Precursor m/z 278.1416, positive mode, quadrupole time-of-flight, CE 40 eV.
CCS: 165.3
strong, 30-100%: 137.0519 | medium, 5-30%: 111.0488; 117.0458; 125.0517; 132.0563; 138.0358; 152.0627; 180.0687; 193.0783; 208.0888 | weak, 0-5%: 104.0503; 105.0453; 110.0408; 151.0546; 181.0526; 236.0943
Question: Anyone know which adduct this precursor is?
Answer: [M+H]+
Question: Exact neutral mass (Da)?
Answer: 277.1339
Question: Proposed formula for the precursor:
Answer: C13H17FN5O+
Question: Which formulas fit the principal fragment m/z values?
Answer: 236.0943 C10H11FN5O+; 180.0687 C7H7FN5+; 138.0358 C7H5FNO+; 111.0488 C6H6FN+
Question: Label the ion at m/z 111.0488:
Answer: C6H6FN+
Question: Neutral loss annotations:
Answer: C3H6 (propene) to 236.0943
Question: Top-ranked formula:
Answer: C13H16FN5O
Question: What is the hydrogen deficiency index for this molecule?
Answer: 8
Question: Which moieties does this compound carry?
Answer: amide; benzene ring; aryl fluoride
Question: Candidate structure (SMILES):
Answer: c1c(NC(=O)CC)ccc(-c2nnnn2C(C)C)c1F
